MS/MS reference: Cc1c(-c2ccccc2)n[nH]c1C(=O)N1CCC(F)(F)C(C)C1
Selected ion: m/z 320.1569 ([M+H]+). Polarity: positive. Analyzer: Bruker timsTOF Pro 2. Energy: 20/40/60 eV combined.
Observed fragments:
- TALL [above 30% of base peak]: 185.0713 [C11H9N2O+]
- MEDIUM [5-30%]: 103.0547, 130.0655, 320.1572 [C17H20F2N3O+]
- SHORT [below 5%]: 104.0524, 128.0613, 129.0688, 140.0499 [C10H6N+]
CCS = 175.6
